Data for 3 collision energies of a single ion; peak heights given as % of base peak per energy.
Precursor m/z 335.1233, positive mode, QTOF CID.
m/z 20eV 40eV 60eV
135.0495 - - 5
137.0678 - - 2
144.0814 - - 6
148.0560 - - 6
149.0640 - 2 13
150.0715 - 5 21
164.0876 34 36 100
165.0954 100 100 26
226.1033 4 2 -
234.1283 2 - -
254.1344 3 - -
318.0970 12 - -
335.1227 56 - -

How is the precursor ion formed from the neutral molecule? [M+H]+. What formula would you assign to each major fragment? 318.0970 C17H17FNO2S+; 164.0876 C10H11FN+; 150.0715 C9H9FN+. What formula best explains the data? C17H19FN2O2S. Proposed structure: Cc1cc(F)c2c(c1)CCCN2Cc1ccccc1S(N)(=O)=O.
